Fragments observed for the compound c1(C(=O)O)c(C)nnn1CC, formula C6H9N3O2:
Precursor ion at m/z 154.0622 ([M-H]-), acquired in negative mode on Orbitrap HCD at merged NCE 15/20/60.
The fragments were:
over 30%: [82.066]
5 to 30%: [110.072 [C5H8N3-] / 54.034 / 52.019 / 154.062 [C6H8N3O2-]]
up to 5%: [126.056]
